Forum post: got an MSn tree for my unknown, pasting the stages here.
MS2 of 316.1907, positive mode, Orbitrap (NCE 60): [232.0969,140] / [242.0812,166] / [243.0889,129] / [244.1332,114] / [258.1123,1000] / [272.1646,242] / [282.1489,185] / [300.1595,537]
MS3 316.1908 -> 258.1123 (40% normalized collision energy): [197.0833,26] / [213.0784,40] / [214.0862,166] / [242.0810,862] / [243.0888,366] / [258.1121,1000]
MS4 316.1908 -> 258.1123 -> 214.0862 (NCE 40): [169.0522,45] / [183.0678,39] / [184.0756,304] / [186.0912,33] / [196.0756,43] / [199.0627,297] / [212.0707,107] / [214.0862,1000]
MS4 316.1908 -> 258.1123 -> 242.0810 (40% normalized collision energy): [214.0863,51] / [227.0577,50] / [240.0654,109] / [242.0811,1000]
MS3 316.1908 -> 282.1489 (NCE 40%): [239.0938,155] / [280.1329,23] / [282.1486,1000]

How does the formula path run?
C19H26NO3+ -(C4H10)-> C15H16NO3+ -(C2H4O)-> C13H12NO2+
C19H26NO3+ -(C4H10)-> C15H16NO3+ -(CH4)-> C14H12NO3+
C19H26NO3+ -(CH6O)-> C18H20NO2+
Adduct	[M+H]+
Formula	C19H25NO3
Smiles	COc1cc2c(cc1OC)C1=CC(=O)C(CC(C)C)CN1CC2
